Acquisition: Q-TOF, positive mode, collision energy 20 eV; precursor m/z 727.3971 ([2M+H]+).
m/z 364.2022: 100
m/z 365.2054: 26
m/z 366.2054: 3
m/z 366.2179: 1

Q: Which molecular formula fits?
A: C22H25N3O2
Q: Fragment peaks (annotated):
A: 364.2022 C22H26N3O2+
